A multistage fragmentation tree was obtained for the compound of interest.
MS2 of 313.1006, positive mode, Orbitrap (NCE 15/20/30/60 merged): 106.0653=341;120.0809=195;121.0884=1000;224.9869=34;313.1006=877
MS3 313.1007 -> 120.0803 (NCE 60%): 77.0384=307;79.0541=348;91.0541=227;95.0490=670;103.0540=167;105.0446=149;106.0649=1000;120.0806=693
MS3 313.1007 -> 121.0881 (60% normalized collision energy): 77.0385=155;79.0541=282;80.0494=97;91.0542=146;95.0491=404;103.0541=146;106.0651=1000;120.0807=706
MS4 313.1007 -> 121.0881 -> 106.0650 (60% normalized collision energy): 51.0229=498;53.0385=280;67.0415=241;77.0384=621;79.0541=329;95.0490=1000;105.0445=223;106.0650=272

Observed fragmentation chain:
C17H17N2O2S+ -(C9H7NO2S)-> C8H10N+
C17H17N2O2S+ -(C9H6NO2S)-> C8H11N+ -(CH3)-> C7H8N+
adduct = [M+H]+
formula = C17H16N2O2S
smiles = Cc1ccc(NS(=O)(=O)c2cccc3cccnc23)c(C)c1
